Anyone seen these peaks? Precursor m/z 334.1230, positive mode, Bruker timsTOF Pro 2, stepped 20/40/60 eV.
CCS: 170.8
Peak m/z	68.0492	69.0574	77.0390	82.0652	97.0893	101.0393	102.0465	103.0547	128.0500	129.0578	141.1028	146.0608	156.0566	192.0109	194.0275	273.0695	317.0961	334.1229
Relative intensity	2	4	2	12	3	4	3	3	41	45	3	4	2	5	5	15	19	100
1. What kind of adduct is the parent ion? [M+H]+
2. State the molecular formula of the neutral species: C16H19N3O3S
3. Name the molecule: 2-[1-(isoquinoline-8-sulfonyl)piperidin-4-yl]acetamide
4. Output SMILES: C1CC(CC(N)=O)CCN1S(=O)(=O)c1cccc2ccncc12
